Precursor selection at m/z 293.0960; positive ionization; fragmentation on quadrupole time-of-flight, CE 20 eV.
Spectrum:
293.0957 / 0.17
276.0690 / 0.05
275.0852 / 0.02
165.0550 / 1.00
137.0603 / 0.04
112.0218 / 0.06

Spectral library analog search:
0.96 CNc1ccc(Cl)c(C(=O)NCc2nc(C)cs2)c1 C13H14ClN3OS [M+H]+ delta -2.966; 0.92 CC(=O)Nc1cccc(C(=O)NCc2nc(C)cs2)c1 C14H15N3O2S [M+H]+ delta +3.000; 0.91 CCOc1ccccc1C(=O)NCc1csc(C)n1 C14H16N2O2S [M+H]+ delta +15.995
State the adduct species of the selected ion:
[M+H]+
Molecule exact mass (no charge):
292.0882
Determine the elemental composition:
C14H16N2O3S
Assign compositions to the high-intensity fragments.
276.0690 C14H14NO3S+; 165.0550 C9H9O3+; 137.0603 C8H9O2+; 112.0218 C5H6NS+
Mass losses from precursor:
H3N (ammonia) to 276.0690
SMILES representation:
COc1cc(OC)cc(C(=O)NCc2nc(C)cs2)c1
